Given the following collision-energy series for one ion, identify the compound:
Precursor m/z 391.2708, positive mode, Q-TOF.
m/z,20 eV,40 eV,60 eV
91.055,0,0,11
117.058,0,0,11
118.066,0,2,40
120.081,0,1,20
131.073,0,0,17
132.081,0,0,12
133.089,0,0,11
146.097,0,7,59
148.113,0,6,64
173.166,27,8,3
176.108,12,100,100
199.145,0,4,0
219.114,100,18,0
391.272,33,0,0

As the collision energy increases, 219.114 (C12H15N2O2+) gives way to 176.108 (C11H14NO+) as the dominant ion.
Precursor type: [M+H]+
Fragment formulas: 219.114 C12H15N2O2+, 176.108 C11H14NO+, 173.166 C9H21N2O+, 148.113 C10H14N+, 146.097 C10H12N+, 133.089 C9H11N+, 132.081 C9H10N+, 131.073 C9H9N+
Identify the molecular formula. C21H34N4O3
Output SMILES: CCC1CN(C(=O)NCc2ccccc2N2CCOCC2)CCN1CCOC
Record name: 3-ethyl-4-(2-methoxyethyl)-N-{[2-(morpholin-4-yl)phenyl]methyl}piperazine-1-carboxamide
